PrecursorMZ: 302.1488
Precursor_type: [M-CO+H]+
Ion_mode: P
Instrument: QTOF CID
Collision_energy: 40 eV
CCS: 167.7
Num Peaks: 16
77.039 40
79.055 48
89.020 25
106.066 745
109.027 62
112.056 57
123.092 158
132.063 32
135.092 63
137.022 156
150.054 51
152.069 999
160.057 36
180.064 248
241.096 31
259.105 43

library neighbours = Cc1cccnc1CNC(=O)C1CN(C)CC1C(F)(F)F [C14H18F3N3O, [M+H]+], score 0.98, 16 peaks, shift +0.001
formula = C17H19N3O4
fragments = 180.064 C9H10NO3+, 152.069 C8H10NO2+, 106.066 C7H8N+
smiles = COc1ccc(CNC(=O)c2n[nH]c3c2CCCC3)cc1C(=O)O
